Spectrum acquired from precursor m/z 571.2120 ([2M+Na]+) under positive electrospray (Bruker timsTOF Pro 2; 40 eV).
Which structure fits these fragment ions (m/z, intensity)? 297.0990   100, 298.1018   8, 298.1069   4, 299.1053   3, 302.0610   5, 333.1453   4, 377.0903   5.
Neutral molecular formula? C15H15FN2O2.
